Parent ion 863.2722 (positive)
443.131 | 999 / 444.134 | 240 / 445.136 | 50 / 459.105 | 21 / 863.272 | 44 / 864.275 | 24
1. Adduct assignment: [2M+Na]+
2. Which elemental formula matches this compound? C20H19F3N4O3
3. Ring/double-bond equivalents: 12
4. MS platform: Bruker timsTOF Pro 2
5. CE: 20 eV
6. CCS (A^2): 276.3
